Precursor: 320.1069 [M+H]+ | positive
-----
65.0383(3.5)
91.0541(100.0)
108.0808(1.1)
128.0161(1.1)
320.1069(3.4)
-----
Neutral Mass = 319.0991
Formula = C15H17N3O3S
Fragments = 91.0541 C7H7+, 65.0383 C5H5+
Smiles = O=C(CN1C(=O)NC2(CCSC2)C1=O)NCc1ccccc1
Instrument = Orbitrap ID-X
Collision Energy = stepped or merged NCE 20/30/60
